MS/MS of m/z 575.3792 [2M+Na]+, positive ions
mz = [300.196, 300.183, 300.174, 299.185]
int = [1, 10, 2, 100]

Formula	C15H24N4O
Instrument	Bruker timsTOF Pro 2
Collision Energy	20 eV
Ccs	239.9
